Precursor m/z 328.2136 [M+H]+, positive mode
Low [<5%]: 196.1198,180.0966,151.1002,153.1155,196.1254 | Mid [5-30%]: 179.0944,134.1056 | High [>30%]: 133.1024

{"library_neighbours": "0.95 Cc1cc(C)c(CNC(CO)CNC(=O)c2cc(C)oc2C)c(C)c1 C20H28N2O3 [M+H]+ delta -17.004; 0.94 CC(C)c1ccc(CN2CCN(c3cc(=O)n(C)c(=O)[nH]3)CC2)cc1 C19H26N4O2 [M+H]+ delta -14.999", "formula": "C18H25N5O", "smiles": "Cc1cc(C)c(CNC(=O)N2CCC(c3nnc[nH]3)CC2)c(C)c1", "instrument": "Bruker timsTOF Pro 2", "collision_energy": "20 eV", "ccs": "177.8"}
